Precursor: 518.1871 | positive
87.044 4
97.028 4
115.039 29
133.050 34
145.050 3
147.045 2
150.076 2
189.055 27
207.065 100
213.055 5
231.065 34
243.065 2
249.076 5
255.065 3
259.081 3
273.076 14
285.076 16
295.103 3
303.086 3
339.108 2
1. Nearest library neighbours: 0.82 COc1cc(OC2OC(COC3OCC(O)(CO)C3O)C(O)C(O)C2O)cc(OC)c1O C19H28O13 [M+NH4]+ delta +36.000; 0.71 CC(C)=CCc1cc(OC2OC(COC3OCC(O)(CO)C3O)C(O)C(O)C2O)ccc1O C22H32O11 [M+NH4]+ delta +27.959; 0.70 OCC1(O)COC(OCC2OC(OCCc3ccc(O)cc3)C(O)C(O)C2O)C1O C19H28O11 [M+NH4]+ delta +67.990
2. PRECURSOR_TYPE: [M+NH4]+
3. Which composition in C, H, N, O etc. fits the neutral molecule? C22H28O13
4. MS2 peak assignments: 231.065 C13H11O4+, 207.065 C11H11O4+, 189.055 C11H9O3+, 133.050 C5H9O4+, 115.039 C5H7O3+
5. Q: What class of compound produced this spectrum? Organooxygen compounds / Carbohydrates and carbohydrate conjugates
6. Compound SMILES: O=C(O)CCc1cc2ccoc2cc1OC1OC(COC2OCC(O)(CO)C2O)C(O)C(O)C1O
7. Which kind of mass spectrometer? Orbitrap ID-X
8. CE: 20% (normalized)
